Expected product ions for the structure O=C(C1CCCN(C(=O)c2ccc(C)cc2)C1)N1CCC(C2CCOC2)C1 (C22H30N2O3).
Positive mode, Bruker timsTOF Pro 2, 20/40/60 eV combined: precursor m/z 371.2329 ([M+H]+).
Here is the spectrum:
371.2340 (69, C22H31N2O3+), 230.1183 (17, C14H16NO2+), 202.1231 (3, C13H16NO+), 119.0498 (100, C8H7O+), 91.0552 (37, C7H7+)
Collision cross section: 197.2
